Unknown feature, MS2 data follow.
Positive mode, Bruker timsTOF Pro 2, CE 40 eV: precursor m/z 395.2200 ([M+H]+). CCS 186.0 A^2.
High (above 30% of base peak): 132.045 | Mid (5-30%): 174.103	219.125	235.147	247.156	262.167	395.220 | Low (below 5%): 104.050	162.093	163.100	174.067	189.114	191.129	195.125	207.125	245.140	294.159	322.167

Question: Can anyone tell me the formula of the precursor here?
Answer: C21H27N6O2+
Question: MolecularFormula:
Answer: C21H26N6O2
Question: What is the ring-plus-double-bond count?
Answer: 12
Question: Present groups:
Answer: amide; secondary amine; aniline nitrogen; pyridine; pyrrolidine; furan; pyrimidine
Question: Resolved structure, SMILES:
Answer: o1c(CNC2CCN(c3nc(C(=O)N(C)C)nc(C)c3C)C2)cc2ncccc12
